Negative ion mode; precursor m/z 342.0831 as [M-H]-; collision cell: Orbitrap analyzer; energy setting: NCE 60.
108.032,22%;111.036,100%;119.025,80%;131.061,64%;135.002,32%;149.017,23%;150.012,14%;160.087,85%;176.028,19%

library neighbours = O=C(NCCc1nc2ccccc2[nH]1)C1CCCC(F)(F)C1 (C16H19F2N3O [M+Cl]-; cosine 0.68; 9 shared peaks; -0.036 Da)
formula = C16H14FN5OS
fragments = 176.028 C8H6N3S-, 160.087 C9H10N3-, 149.017 C7H5N2S-, 135.002 C6H3N2S-, 131.061 C8H7N2-, 119.025 C6H3N2O-, 111.036 C5H4FN2-
